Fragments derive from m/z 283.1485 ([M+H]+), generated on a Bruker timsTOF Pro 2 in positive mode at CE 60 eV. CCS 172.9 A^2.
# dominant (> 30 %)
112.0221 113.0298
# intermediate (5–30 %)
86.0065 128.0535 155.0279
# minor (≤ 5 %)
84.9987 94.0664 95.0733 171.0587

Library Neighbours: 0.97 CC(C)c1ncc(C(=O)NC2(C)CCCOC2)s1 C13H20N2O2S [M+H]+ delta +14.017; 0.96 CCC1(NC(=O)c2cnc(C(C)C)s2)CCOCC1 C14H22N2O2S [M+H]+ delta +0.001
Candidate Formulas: C9H17F3N6O (-1.3 ppm), C14H22N2O2S (+3.6 ppm), C9H20F2N6S (-9.2 ppm); 23 CHNOPSFCl formulas within 10 ppm
Formula: C14H22N2O2S
Fragments: 155.0279 C6H7N2OS+; 128.0535 C6H10NS+; 113.0298 C5H7NS+; 112.0221 C5H6NS+; 86.0065 C3H4NS+; 84.9987 C3H3NS+
Rdbe: 5
Smiles: CCCC1(NC(=O)c2cnc(C(C)C)s2)CCOC1
